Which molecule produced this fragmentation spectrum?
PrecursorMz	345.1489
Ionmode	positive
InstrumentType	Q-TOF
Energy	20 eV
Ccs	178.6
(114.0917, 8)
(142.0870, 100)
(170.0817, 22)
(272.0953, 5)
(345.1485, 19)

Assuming [M+H]+, subtracting the adduct gives 345.1489 - 1.0073 = 344.1416 Da for the neutral.
69 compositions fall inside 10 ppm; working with C15H24N2O5S (+3.0 ppm; RDBE 5).
Given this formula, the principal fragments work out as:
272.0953 C12H18NO4S+, loss of C3H7NO
170.0817 C8H12NO3+, loss of C7H13NO2S
142.0870 C7H12NO2+, loss of C8H13NO3S
114.0917 C6H12NO+, loss of C9H13NO4S
Our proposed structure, CN(C)C(=O)C1CCC(C(=O)N(C2CC2)C2CCS(=O)(=O)C2)O1, matches the formula C15H24N2O5S.
